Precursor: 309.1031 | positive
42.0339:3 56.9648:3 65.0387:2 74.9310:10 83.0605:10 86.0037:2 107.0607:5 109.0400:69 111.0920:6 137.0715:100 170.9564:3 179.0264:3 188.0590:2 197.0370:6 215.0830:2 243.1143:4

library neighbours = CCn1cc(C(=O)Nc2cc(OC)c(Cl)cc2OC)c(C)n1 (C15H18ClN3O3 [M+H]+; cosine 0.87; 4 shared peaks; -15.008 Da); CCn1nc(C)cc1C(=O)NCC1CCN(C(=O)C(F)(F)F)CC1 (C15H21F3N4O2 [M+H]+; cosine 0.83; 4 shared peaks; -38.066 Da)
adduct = [M+H]+
formula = C13H16N4O3S
fragments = 137.0715 C7H9N2O+, 111.0920 C6H11N2+, 109.0400 C5H5N2O+, 107.0607 C6H7N2+, 83.0605 C4H7N2+
smiles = CCn1ncc(C(=O)Nc2ccc(S(N)(=O)=O)cc2)c1C
name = 1-ethyl-5-methyl-N-(4-sulfamoylphenyl)-1H-pyrazole-4-carboxamide
instrument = Orbitrap ID-X
collision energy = 60% (normalized)
